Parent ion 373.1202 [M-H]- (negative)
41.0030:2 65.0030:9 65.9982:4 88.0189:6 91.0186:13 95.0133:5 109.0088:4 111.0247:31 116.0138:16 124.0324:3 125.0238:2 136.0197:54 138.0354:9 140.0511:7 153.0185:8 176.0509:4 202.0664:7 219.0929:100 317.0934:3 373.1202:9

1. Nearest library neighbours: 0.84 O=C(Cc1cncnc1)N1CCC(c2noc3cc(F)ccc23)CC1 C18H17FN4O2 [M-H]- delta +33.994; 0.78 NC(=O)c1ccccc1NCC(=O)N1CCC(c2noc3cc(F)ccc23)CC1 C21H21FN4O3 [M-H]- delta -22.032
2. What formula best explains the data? C19H19FN2O5
3. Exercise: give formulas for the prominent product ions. 153.0185 C7H5O4-; 116.0138 C7H2NO-; 91.0186 C6H3O-; 88.0189 C6H2N-; 65.0030 C4HO-
4. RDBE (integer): 11
5. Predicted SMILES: O=c1cc(CO)oc(CN2CCC(c3noc4cc(F)ccc34)CC2)c1O
6. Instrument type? Orbitrap ID-X, MSn scans merged into one pseudo-MS2
7. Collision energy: NCE 20/30/40/60 merged
